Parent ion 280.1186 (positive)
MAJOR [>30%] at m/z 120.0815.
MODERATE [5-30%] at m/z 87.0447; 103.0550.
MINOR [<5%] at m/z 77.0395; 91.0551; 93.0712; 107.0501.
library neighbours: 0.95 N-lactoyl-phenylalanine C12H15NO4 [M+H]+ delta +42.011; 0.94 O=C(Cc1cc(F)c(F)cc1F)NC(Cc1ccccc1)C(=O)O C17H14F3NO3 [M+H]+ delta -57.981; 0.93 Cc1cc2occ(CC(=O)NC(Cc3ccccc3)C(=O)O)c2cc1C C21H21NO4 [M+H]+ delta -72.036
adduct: [M+H]+
neutral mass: 279.1107
candidate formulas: C10H13F4N5 (+2.2 ppm), C14H17NO5 (+2.3 ppm), C13H18N3O2P (-8.4 ppm), C11H21NO5S (-9.7 ppm); 19 CHNOPSFCl formulas within 10 ppm
formula: C14H17NO5
name: 2-[(1,4-dioxan-2-yl)formamido]-3-phenylpropanoic acid
smiles: O=C(O)C(Cc1ccccc1)NC(=O)C1COCCO1
instrument: Bruker timsTOF Pro 2
collision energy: 40 eV
ccs: 159.2
